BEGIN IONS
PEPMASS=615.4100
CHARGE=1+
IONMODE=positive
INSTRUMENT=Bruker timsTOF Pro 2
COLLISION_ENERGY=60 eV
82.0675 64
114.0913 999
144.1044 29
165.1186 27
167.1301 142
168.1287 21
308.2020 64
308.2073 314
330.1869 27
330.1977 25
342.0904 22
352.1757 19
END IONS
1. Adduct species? [2M+H]+
2. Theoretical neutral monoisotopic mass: 307.2008
3. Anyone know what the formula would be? C15H25N5O2
4. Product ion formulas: 308.2073 C15H26N5O2+, 167.1301 C8H15N4+, 114.0913 C6H12NO+
5. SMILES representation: COC1CC(C(=O)NCc2nnc3n2CCCCC3)N(C)C1
